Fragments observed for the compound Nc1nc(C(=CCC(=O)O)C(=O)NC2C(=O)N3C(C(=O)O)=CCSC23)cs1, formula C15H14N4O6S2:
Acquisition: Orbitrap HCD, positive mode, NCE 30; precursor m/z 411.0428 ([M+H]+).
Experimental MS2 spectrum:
(112.021,8) C5H6NS+ | (121.076,10) | (139.032,52) C6H7N2S+ | (144.011,18) C5H6NO2S+ | (152.034,29) C7H6NO3+ | (163.032,8) | (165.066,11) | (167.027,78) C7H7N2OS+ | (173.038,26) C6H9N2O2S+ | (180.059,28) C8H10N3S+ | (185.038,10) C7H9N2O2S+ | (193.007,100) C8H5N2O2S+ | (196.054,7) C8H10N3OS+ | (211.017,82) C8H7N2O3S+ | (224.049,40) C9H10N3O2S+ | (240.026,11) C9H10N3OS2+ | (250.028,25) C10H8N3O3S+ | (252.044,8) C10H10N3O3S+ | (268.018,8) | (268.039,15) C10H10N3O4S+
